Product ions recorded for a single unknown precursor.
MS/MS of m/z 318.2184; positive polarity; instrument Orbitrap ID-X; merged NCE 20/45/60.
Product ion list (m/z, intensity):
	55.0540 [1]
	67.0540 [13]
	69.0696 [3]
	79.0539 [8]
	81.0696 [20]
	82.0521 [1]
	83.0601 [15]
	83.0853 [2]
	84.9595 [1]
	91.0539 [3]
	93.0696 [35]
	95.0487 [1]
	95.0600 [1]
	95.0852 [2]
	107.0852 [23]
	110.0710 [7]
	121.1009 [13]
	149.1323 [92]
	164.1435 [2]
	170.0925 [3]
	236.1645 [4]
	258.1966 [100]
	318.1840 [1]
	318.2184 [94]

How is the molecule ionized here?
[M+H]+
What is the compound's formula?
C18H27N3O2
Can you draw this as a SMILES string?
COC(=O)C(CC1C=NC=N1)NCC12CC3CC(CC(C3)C1)C2
Name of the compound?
M2 ion channel blocker
